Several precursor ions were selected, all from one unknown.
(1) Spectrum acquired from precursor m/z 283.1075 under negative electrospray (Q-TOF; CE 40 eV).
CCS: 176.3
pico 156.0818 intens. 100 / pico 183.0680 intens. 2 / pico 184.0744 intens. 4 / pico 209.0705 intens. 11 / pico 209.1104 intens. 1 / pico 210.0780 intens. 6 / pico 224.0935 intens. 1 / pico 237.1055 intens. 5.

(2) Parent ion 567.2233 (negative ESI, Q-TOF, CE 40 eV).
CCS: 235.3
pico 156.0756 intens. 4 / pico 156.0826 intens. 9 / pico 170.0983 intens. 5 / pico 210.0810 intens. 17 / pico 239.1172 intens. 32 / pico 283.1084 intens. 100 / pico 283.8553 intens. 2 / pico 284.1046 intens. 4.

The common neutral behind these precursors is 284.1148 from 283.1075 as [M-H]-; 284.1153 from 567.2233 as [2M-H]-.
Q: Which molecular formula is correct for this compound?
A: C16H16N2O3
Q: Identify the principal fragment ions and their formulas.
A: from the [2M-H]- precursor, 283.1084 C16H15N2O3-; 239.1172 C15H15N2O-; 210.0810 C13H10N2O-; 156.0826 C11H10N-
Q: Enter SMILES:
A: Cc1ccc2cc(C(=O)NC3(C(=O)O)CC3)c(C)nc2c1
